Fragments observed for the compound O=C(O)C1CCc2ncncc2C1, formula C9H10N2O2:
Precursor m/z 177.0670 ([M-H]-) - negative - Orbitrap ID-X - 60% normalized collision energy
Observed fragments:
strong (>30%): 117.045
medium (5-30%): 90.034 131.061
